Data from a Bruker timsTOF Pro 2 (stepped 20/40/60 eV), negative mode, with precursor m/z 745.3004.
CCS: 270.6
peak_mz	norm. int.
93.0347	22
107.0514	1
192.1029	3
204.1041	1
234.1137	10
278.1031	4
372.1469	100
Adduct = [2M-H]-
Formula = C20H23NO6
Smiles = Cc1oc(C(=O)N(CC(=O)O)C2CCOCC2)cc1COc1ccccc1
Name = 2-{1-[5-methyl-4-(phenoxymethyl)furan-2-yl]-N-(oxan-4-yl)formamido}acetic acid
